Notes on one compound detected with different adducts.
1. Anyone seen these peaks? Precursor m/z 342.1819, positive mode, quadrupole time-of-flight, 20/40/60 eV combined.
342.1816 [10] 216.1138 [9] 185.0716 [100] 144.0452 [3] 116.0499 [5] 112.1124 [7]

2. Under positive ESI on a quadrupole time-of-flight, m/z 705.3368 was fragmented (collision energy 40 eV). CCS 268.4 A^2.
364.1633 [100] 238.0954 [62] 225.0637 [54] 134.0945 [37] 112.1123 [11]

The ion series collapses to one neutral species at 341.1746 from 342.1819 as [M+H]+, 341.1738 from 705.3368 as [2M+Na]+.
Question: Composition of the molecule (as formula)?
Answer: C19H23N3O3
Question: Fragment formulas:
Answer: from the [2M+Na]+ precursor, 364.1633 C19H23N3NaO3+; 238.0954 C12H13N3NaO+; 134.0945 C7H13NNa+; 112.1123 C7H14N+
Question: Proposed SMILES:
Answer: Cc1nn(-c2ccccc2)cc1C(=O)N(C)C1(C(=O)O)CCCCC1
